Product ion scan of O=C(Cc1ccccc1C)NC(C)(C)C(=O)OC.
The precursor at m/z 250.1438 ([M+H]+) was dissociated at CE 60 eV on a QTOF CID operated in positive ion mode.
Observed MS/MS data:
30-100% | 77.0392	79.0548	103.0550	105.0706
0-5% | 73.0657
